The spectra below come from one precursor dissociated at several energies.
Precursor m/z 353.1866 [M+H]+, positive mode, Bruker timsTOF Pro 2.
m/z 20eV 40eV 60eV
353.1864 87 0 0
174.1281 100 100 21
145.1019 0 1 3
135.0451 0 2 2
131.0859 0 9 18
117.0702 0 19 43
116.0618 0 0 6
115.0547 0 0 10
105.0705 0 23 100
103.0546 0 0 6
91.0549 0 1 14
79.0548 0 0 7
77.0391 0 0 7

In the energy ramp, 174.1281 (C12H16N+) starts as the base peak and 105.0705 (C8H9+) ends as it.
Fragments: 174.1281 C12H16N+; 131.0859 C10H11+; 117.0702 C9H9+; 115.0547 C9H7+; 105.0705 C8H9+; 91.0549 C7H7+
Formula: C21H24N2O3
Smiles: CC(C(=O)NCc1ccc(C(=O)O)cc1)N1CCCc2ccccc2C1
Name: 4-{[2-(2,3,4,5-tetrahydro-1H-2-benzazepin-2-yl)propanamido]methyl}benzoic acid
